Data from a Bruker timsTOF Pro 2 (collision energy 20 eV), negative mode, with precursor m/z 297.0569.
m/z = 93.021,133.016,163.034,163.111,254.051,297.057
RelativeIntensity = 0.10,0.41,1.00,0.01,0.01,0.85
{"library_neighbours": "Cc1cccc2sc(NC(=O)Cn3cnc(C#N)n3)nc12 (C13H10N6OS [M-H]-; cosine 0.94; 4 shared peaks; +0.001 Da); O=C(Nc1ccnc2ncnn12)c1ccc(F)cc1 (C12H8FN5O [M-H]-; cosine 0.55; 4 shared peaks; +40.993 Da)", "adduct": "[M-H]-", "formula": "C13H10N6OS", "fragments": "163.034 C8H7N2S-; 133.016 C5HN4O-; 93.021 C3HN4-", "groups": "amide; nitrile; benzene ring; thiazole", "smiles": "Cc1ccc2nc(NC(=O)Cn3cnc(C#N)n3)sc2c1"}
